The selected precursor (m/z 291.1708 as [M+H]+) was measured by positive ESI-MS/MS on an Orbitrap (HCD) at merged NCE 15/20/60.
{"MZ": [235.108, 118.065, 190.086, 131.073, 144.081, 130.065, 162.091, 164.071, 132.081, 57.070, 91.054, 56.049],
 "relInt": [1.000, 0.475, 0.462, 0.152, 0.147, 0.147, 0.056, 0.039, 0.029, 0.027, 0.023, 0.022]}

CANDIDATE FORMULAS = C9H22N8OS (-0.7 ppm), C16H22N2O3 (+1.7 ppm), C15H27ClO3 (-4.6 ppm); 7 CHNOPSFCl formulas within 5 ppm
FORMULA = C16H22N2O3
FRAGMENTS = 235.108 C12H15N2O3+, 190.086 C11H12NO2+, 164.071 C9H10NO2+, 162.091 C10H12NO+, 144.081 C10H10N+, 131.073 C9H9N+, 130.065 C9H8N+, 118.065 C8H8N+
SMILES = CC(C)(C)OC(=O)CN1C(=O)C(N)CCc2ccccc21
